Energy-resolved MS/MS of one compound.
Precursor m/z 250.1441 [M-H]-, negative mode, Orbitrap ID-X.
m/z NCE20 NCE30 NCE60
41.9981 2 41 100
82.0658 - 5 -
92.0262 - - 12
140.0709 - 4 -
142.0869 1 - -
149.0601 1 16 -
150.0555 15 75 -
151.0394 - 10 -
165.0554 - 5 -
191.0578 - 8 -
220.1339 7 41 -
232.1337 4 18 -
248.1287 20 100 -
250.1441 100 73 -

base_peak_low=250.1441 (C14H20NO3-); base_peak_high=41.9981 (CNO-)
Q: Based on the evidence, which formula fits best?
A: C14H21NO3
Q: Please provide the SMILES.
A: CC(C)CC(CO)NC(=O)c1cccc(OC)c1
